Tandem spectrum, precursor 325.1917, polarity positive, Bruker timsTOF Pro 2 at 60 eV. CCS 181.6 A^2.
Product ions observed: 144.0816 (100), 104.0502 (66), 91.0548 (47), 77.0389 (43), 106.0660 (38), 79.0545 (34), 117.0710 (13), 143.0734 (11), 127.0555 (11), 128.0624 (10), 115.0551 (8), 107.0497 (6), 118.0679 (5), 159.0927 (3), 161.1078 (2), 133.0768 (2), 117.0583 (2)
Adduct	[M+H]+
Neutral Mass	324.1838
Precursor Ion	C20H25N2O2+
Fragments	144.0816 C10H10N+, 106.0660 C7H8N+, 104.0502 C7H6N+, 91.0548 C7H7+, 77.0389 C6H5+
Diagnostic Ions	91.0548 = benzyl/tropylium; 77.0389 = phenyl
Formula	C20H24N2O2
Rdbe	10
Groups	amide; aniline nitrogen; benzene ring; pyrrolidine
Smiles	CCOC(C(=O)NC1CCN(c2ccccc2)C1)c1ccccc1
Name	2-ethoxy-2-phenyl-N-(1-phenylpyrrolidin-3-yl)acetamide
